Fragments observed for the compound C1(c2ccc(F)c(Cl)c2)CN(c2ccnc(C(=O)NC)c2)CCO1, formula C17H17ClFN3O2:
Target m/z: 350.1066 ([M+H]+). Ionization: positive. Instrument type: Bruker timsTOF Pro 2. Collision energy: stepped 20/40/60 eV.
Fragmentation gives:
> 30 %	350.1072 [C17H18ClFN3O2+], 291.0700 [C15H13ClFN2O+]
5–30 %	332.0964 [C17H16ClFN3O+], 105.0453 [C6H5N2+], 143.0063 [C7H5ClF+], 78.0336 [C5H4N+]
≤ 5 %	185.0629, 157.0221 [C8H7ClF+], 133.0759 [C8H9N2+], 106.0664, 119.0599 [C7H7N2+], 198.0470, 235.0433 [C12H9ClFN2+], 146.0524 [C10H7F+]
CCS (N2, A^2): 180.8
